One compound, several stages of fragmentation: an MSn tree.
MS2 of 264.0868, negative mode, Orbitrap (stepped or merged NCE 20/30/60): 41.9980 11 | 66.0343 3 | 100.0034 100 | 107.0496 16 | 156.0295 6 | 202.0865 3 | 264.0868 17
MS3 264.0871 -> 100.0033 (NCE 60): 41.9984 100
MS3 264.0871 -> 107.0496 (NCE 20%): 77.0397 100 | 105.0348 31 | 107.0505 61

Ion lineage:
C13H14NO5- -(C10H12O2)-> C3H2NO3-
C13H14NO5- -(C6H7NO4)-> C7H7O-
1. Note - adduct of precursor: [M-H]-
2. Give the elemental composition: C13H15NO5
3. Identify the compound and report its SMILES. O=C(O)C1C(O)CCN1C(=O)OCc1ccccc1
